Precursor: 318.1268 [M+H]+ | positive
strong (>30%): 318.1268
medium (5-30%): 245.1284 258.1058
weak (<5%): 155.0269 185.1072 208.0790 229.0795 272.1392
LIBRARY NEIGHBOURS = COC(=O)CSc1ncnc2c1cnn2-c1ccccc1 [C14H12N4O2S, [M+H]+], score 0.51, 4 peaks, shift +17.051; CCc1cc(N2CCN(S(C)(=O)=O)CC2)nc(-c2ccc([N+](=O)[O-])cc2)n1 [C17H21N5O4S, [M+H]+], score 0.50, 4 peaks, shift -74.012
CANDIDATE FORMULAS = C16H19N3O2S (-0.9 ppm), C11H20ClN7S (+1.8 ppm), C16H16F5N (-2.4 ppm); 24 CHNOPSFCl formulas within 5 ppm
FORMULA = C16H19N3O2S
FRAGMENTS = 258.1058 C14H16N3S+, 229.0795 C13H13N2S+, 185.1072 C12H13N2+
SMILES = COCC(=O)Nc1c2c(nn1-c1ccc(C)cc1C)CSC2
INSTRUMENT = Orbitrap ID-X
COLLISION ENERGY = 20% (normalized)
